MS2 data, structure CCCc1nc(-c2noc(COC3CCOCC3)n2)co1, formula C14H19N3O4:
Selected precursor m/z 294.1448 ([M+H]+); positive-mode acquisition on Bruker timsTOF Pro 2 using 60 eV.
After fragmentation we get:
Peak m/z & Relative \\
65.0395 & 10 \\
67.0550 & 45 \\
81.0454 & 5 \\
83.0249 & 100 \\
83.0493 & 14 \\
85.0656 & 11 \\
94.0398 & 5 \\
108.0325 & 8 \\
110.0354 & 14 \\
123.0428 & 47 \\
124.0254 & 8 \\
152.0825 & 16 \\
